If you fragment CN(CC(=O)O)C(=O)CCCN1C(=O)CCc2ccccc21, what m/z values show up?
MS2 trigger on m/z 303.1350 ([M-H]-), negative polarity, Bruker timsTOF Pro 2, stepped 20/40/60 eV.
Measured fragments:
(146.061,1.00)
(88.041,0.63)
(303.135,0.32)
(144.046,0.23)
(116.051,0.04)
(131.038,0.04)
(241.134,0.03)
(128.051,0.03)
CCS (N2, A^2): 173.6
